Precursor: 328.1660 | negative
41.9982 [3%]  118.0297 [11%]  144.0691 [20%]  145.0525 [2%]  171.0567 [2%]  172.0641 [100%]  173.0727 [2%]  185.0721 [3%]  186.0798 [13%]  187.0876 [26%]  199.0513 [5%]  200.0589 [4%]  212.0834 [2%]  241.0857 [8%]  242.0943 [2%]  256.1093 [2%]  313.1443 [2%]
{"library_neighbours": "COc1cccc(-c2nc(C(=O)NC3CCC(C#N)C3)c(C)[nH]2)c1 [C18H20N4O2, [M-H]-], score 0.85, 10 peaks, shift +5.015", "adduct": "[M-H]-", "neutral_mass": "329.1739", "formula": "C18H23N3O3", "fragments": "199.0513 C11H7N2O2-, 187.0876 C11H11N2O-, 186.0798 C11H10N2O-, 172.0641 C10H8N2O-, 144.0691 C9H8N2-", "diagnostic_ions": "41.9982 = cyanate", "groups": "amide; methoxy; benzene ring; morpholine; imidazole", "smiles": "c1cc(OC)cc(-c2nc(C(=O)N3CCOCC3(C)C)c(C)[nH]2)c1", "name": "4-[2-(3-methoxyphenyl)-5-methyl-1H-imidazole-4-carbonyl]-3,3-dimethylmorpholine", "instrument": "Orbitrap ID-X", "collision_energy": "60% (normalized)"}
